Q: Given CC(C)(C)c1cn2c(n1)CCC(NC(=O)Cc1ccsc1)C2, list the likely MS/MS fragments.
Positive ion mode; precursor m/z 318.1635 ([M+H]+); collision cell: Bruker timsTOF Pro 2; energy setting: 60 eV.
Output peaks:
95.061, 12; 97.011, 60; 106.053, 7; 119.061, 9; 121.076, 50
122.084, 40; 123.092, 25; 135.092, 11; 136.100, 8; 137.108, 19
138.115, 16; 147.092, 18; 151.124, 18; 161.108, 100; 164.082, 14
177.139, 34; 179.119, 10; 204.114, 45; 220.145, 15; 302.133, 12
Collision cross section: 180.1
